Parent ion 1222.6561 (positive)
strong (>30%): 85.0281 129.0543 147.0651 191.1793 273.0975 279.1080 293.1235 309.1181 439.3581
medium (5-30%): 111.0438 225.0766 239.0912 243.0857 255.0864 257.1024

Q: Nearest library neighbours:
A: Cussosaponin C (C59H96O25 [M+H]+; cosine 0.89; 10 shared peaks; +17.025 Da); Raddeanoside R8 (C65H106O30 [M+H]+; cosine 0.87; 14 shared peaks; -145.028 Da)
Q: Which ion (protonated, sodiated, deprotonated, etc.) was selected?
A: [M+NH4]+
Q: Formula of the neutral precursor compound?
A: C59H96O25
Q: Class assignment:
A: Prenol lipids / Terpene glycosides
Q: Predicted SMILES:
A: CC1OC(OC2C(CO)OC(OC(=O)C34CCC(C)(C)CC3C3=CCC5C6(C)CCC(OC7OCC(O)C(O)C7OC7OC(CO)C(O)C(O)C7OC7OC(C)C(O)C(O)C7O)C(C)(C)C6CCC5(C)C3(C)CC4)C(O)C2O)C(O)C(O)C1O
Q: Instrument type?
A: Orbitrap ID-X
Q: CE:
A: 20% (normalized)
